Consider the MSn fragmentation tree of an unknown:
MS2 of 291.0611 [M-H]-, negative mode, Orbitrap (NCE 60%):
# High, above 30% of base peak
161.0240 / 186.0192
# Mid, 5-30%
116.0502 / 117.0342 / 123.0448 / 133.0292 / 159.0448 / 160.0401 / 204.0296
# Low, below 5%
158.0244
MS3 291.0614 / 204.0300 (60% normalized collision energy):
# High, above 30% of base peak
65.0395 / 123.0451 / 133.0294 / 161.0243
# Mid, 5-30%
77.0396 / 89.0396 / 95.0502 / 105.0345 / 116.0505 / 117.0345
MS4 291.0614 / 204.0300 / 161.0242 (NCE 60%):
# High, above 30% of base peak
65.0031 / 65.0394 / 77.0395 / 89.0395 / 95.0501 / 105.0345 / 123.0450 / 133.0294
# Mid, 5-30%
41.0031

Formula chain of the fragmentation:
C13H11N2O6-, minus C3H5NO2 gives C10H6NO4-, minus CHNO gives C9H5O3-
Formula	C13H12N2O6
Name	HADA
Smiles	NC(CNC(=O)c1cc2ccc(O)cc2oc1=O)C(=O)O
